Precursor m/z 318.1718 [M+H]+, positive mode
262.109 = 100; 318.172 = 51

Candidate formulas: C8H24FN7O3S (0.0 ppm), C19H19N5 (+1.5 ppm), C11H20F5N5 (+2.0 ppm), C8H22ClF2N9 (-3.0 ppm), C18H24ClN3 (-4.3 ppm); 13 CHNOPSFCl formulas within 5 ppm. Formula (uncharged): C19H19N5. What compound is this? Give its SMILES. n1cnc2c(c1N)c(-c1cccc3ccccc13)nn2C(C)(C)C. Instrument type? Orbitrap ID-X. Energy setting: NCE 20.
